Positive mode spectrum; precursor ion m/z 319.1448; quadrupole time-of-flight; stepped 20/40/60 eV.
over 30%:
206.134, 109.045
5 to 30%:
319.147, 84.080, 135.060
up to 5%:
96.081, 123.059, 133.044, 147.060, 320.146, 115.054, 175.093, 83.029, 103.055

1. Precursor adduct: [M+H]+
2. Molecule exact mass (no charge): 318.1380
3. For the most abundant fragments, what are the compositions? 206.134 C13H17FN+; 135.060 C9H8F+; 109.045 C7H6F+; 84.080 C5H10N+
4. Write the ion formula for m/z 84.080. C5H10N+
5. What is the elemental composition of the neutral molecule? C17H19FN2O3
6. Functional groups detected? carboxylic acid, tertiary amine, benzene ring, piperidine, aryl fluoride
7. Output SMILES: O=C(O)c1coc(CN2CCCCC2Cc2ccccc2F)n1
